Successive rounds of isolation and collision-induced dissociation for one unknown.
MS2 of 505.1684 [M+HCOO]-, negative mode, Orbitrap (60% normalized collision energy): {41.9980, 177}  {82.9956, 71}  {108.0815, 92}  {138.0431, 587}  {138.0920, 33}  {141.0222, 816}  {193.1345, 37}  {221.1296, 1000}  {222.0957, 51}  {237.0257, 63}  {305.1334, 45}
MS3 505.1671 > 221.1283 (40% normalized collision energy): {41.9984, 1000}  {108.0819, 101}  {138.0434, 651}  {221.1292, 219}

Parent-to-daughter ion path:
C24H30ClN4O4S- -(C12H13ClN2O2S)-> C12H17N2O2-
1. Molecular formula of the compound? C23H29ClN4O2S
2. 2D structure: Cc1ncc(Cl)cc1NCc1ccc(C(=O)NC(CC2CCCC2)C(=O)NC2CC2)s1
